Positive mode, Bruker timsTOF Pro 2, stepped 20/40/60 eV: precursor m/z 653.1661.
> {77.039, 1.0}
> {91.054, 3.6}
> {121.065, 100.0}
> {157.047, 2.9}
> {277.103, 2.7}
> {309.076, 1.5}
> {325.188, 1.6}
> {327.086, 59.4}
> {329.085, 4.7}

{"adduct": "[2M+H]+", "neutral_mass": "326.0788", "formula": "C16H16F2O3S", "groups": "methoxy; benzene ring", "smiles": "COc1cccc(CS(=O)Cc2cccc(OC(F)F)c2)c1", "name": "1-({[3-(difluoromethoxy)phenyl]methanesulfinyl}methyl)-3-methoxybenzene"}
